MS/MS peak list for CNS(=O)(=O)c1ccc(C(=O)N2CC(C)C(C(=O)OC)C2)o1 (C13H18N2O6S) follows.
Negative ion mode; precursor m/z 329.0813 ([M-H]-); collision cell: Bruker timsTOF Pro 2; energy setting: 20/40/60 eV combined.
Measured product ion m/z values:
|M/Z|Abund|Annotation|
|:---|:---|:---|
|63.962|4|O2S-|
|110.061|34|C6H8NO-|
|122.024|4|C6H4NO2-|
|174.027|8||
|176.071|2|C10H10NO2-|
|176.076|2||
|250.095|53||
|297.056|4|C12H13N2O5S-|
|329.081|100|C13H17N2O6S-|
